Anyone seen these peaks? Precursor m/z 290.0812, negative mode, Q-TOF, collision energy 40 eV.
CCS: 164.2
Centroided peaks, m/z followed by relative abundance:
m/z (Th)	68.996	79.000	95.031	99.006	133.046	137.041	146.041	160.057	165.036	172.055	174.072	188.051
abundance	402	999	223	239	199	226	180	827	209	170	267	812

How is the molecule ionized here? [M-H]-. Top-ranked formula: C13H13F4NO2. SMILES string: O=C(COCC(F)(F)F)NC1CC1c1ccc(F)cc1.
